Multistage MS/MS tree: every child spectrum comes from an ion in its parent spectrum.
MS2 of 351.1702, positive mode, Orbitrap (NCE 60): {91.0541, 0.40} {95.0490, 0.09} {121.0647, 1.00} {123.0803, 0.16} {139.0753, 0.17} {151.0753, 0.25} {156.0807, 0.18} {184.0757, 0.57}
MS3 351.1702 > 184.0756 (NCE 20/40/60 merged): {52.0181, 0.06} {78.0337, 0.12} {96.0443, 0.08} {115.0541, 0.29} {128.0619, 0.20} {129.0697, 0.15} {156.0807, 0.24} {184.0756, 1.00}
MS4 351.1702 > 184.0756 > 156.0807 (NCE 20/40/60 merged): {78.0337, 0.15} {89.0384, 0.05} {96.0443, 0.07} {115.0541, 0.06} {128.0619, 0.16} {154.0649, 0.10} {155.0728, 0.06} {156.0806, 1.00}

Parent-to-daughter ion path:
C21H23N2O3+ -(C9H13NO2)-> C12H10NO+ -(CO)-> C11H10N+
- Ionized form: [M+H]+
- From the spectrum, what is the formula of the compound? C21H22N2O3
- What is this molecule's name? N-[(2,5-DIMETHOXYPHENYL)METHYL]-1-METHYL-4-PHENYL-1H-PYRROLE-2-CARBOXAMIDE
- SMILES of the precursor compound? COc1ccc(OC)c(CNC(=O)c2cc(-c3ccccc3)cn2C)c1
